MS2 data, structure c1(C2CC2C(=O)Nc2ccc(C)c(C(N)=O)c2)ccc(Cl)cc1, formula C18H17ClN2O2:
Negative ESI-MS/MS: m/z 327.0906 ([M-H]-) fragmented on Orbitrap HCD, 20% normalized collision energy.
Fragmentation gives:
149.071 -> 5 (C8H9N2O-), 177.011 -> 11 (C10H6ClO-), 327.090 -> 100 (C18H16ClN2O2-)
